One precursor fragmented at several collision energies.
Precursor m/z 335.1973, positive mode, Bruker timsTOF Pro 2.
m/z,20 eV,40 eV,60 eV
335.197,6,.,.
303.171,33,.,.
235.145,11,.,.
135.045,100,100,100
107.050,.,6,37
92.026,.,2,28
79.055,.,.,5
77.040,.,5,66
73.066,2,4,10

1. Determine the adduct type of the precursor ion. [M+H]+
2. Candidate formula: C18H26N2O4
3. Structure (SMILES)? COc1ccc(C(=O)N2CCCN(C(=O)C(C)(C)OC)CC2)cc1
